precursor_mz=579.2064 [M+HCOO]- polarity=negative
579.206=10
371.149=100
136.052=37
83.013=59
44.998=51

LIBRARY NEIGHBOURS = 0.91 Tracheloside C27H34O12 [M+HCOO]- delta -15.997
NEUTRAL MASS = 534.2101
CANDIDATE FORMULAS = C20H39FN2O9S2 (+0.2 ppm), C22H41Cl2FN2O5S (-2.9 ppm), C27H34O11 (-3.6 ppm); 219 CHNOPSFCl formulas within 5 ppm
FORMULA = C27H34O11
FRAGMENTS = 371.149 C21H23O6-, 136.052 C8H8O2-, 83.013 C4H3O2-, 44.998 CHO2-
CLASS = Lignan glycosides
SMILES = COc1ccc(CC2C(=O)OCC2Cc2ccc(OC3OC(CO)C(O)C(O)C3O)c(OC)c2)cc1OC
NAME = Styraxlignolide f
MAIN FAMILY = Styracaceae
INSTRUMENT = Orbitrap ID-X
COLLISION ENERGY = merged NCE 15/20/30/60
